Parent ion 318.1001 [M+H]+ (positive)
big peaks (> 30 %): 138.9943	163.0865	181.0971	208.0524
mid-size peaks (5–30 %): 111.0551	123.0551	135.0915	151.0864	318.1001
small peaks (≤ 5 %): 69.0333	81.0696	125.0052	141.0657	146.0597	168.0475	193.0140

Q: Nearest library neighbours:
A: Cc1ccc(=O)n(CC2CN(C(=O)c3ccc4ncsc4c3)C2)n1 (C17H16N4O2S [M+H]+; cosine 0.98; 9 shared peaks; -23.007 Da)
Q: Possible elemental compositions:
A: C15H16N3O3P (-0.3 ppm), C16H16ClN3O2 (-0.9 ppm), C9H13ClFN9O (+4.0 ppm); 23 CHNOPSFCl formulas within 5 ppm
Q: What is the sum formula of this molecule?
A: C16H16ClN3O2
Q: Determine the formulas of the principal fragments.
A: 208.0524 C11H11ClNO+; 163.0865 C9H11N2O+; 151.0864 C8H11N2O+; 138.9943 C7H4ClO+; 111.0551 C5H7N2O+
Q: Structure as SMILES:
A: Cc1ccc(=O)n(CC2CN(C(=O)c3ccccc3Cl)C2)n1
Q: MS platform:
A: Orbitrap ID-X
Q: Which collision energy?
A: NCE 30%
